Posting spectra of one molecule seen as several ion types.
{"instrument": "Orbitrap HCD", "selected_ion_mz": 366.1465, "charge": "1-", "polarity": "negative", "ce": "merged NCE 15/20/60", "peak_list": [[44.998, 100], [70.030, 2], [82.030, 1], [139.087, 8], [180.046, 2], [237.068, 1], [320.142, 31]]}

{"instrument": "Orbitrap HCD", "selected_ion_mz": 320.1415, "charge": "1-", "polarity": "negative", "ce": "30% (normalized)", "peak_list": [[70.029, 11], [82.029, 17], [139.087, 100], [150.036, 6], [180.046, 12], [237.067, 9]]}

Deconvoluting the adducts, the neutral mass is 321.1483 from 366.1465 as [M+HCOO]-; 321.1488 from 320.1415 as [M-H]-.
Anyone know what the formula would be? C16H20FN3O3
Assign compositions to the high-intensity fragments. from the [M-H]- precursor, 150.036 C8H5FNO-; 139.087 C7H11N2O-; 82.029 C4H4NO-; 70.029 C3H4NO-
Connectivity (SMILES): COc1cc(F)cc(CNC(=O)N2CCN(C3CC3)C(=O)C2)c1
